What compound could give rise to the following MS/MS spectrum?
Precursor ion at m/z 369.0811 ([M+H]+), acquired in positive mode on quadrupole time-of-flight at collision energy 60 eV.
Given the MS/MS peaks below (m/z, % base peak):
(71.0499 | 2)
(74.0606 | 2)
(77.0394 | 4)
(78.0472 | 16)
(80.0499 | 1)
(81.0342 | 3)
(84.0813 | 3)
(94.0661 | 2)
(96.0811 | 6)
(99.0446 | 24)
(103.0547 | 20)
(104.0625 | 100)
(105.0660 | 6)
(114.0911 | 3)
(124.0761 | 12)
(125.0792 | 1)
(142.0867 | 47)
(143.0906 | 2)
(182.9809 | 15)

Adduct [M+H]+ -> M = 369.0811 - 1.0073 = 368.0738 Da
Elemental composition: C16H21BrN2O3, +0.7 ppm, RDBE 7.
Assign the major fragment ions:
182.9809 C8H8Br+, loss of C8H14N2O3
142.0867 C7H12NO2+, loss of C9H10BrNO
124.0761 C7H10NO+, loss of C9H12BrNO2
104.0625 C8H8+, loss of C8H14BrN2O3
103.0547 C8H7+, loss of C8H15BrN2O3
99.0446 C5H7O2+, loss of C11H15BrN2O
78.0472 C6H6+, loss of C10H16BrN2O3
Cleavage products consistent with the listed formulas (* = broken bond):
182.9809 *C(C)c1ccc(Br)cc1
142.0867 *CN1CCCC(C(=O)O)C1
104.0625 *c1ccc(C(*)C)cc1
103.0547 *c1ccc(C(*)C)cc1
In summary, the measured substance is CC(NC(=O)CN1CCCC(C(=O)O)C1)c1ccc(Br)cc1, of composition C16H21BrN2O3.
